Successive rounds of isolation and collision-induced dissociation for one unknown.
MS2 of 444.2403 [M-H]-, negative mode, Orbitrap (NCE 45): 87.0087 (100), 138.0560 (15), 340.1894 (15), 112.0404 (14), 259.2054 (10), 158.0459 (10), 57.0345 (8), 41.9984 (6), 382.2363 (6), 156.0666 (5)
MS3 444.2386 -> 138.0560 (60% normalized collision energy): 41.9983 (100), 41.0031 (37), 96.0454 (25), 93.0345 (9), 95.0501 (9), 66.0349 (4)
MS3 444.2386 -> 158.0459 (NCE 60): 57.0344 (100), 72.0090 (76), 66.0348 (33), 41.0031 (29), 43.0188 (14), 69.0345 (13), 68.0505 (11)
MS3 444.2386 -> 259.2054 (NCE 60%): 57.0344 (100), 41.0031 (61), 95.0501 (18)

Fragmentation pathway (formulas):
C25H34NO6- -(C18H26O4)-> C7H8NO2-
C25H34NO6- -(C19H26O2)-> C6H8NO4-
C25H34NO6- -(C7H7NO5)-> C18H27O-
Formula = C25H35NO6
Class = Prenol lipids / Sesquiterpenoids
Smiles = CC=C(C)C1C=CC2CC(C)CC(C)C2C1C(O)=C1C(=O)NC(CC(C)(O)C(=O)O)C1=O
Main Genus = Chaetomium
